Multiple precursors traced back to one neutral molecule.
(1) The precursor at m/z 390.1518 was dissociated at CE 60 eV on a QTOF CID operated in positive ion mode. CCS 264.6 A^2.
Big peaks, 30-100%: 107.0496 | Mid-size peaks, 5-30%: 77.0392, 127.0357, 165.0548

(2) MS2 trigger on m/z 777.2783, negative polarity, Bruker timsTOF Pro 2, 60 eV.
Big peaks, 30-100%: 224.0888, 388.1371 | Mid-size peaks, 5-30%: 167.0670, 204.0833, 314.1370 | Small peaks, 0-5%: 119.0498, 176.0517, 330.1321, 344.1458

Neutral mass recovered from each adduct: 389.1445 from 390.1518 as [M+H]+, 389.1428 from 777.2783 as [2M-H]-.
- Which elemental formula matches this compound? C21H21F2NO4
- Exercise: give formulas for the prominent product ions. from the [2M-H]- precursor, 388.1371 C21H20F2NO4-; 224.0888 C12H12F2NO-; 204.0833 C12H11FNO-
- Proposed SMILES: c1cc(OCC(=O)O)ccc1CN(C)C(=O)C1(c2c(F)cccc2F)CCC1
